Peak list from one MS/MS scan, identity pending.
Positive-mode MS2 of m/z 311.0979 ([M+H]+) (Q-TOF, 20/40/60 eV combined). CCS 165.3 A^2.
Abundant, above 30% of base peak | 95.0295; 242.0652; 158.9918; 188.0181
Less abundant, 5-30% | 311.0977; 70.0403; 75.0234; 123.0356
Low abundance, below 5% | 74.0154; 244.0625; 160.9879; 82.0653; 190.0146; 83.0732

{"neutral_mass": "310.0900", "precursor_ion": "C13H16FN4O2S+", "fragments": "242.0652 C11H13FNO2S+, 188.0181 C7H7FNO2S+, 158.9918 C6H4FO2S+, 95.0295 C6H4F+, 75.0234 C6H3+, 70.0403 C2H4N3+", "formula": "C13H15FN4O2S", "rdbe": "8", "groups": "sulfonamide; benzene ring; piperidine; aryl fluoride", "smiles": "O=S(=O)(c1ccc(F)cc1)N1CCC(n2cncn2)CC1"}
